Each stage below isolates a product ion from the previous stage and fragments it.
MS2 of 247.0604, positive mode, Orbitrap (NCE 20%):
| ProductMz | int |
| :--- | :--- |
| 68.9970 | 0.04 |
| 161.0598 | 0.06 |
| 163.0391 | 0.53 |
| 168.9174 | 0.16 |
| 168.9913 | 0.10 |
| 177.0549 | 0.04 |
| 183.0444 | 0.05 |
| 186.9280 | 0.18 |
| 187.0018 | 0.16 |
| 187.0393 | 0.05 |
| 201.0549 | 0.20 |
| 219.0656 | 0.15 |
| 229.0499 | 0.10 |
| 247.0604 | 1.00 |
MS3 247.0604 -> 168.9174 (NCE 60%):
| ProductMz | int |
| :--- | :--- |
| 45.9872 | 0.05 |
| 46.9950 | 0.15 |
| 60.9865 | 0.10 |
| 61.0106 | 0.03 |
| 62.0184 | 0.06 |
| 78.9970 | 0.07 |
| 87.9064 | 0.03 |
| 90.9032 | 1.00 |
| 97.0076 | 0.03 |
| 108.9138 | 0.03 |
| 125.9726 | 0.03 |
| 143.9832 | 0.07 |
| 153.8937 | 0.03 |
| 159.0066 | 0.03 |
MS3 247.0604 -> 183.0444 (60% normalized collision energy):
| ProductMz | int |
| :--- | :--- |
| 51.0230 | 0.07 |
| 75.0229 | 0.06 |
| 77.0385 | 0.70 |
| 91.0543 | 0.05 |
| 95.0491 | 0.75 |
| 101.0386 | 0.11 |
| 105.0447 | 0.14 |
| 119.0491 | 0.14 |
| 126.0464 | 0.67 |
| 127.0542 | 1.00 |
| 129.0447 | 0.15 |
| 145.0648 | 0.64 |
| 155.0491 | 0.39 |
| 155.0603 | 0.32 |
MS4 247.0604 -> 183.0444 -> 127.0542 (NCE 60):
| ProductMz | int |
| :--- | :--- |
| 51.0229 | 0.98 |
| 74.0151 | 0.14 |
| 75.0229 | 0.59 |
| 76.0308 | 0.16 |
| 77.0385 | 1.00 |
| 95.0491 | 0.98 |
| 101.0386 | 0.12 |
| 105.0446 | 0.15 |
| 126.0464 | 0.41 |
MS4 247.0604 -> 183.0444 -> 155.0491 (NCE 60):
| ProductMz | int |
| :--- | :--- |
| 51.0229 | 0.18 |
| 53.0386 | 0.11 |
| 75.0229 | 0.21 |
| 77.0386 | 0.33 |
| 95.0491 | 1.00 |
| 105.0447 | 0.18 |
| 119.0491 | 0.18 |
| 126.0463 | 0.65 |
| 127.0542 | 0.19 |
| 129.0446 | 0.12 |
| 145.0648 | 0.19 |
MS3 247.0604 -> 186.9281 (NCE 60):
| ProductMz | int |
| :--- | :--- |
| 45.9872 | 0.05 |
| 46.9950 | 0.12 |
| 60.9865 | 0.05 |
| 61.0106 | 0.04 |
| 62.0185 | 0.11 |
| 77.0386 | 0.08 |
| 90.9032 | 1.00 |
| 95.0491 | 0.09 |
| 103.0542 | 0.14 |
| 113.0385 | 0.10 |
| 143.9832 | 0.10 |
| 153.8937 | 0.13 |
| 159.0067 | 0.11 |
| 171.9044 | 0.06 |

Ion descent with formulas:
C13H11O5+ -(CH4O3)-> C12H7O2+ -(C2O2)-> C10H7+
C13H11O5+ -(CH4O3)-> C12H7O2+ -(CO)-> C11H7O+
Q: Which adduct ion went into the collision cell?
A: [M+H]+
Q: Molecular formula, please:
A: C13H10O5
Q: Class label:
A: Benzenediols
Q: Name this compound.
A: hispidin
Q: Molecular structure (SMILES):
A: O=c1cc(O)cc(C=Cc2ccc(O)c(O)c2)o1
